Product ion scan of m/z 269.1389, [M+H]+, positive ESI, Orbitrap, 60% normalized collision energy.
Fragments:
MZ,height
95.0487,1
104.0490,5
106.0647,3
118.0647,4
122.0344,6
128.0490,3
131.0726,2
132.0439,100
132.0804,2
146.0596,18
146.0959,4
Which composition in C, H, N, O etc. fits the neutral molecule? C15H16N4O. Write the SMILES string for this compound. C1CCCN(C(=O)Nc2cccnn2)c2ccccc21.
